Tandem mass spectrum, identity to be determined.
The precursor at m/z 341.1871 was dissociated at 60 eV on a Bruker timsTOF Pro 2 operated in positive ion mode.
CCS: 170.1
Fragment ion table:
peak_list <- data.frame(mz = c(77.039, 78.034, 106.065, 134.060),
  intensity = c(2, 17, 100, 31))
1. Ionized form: [M+H]+
2. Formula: C20H24N2O3
3. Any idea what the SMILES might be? COc1cc2c(cc1OC)CCN(C(=O)CCc1ccccn1)CC2
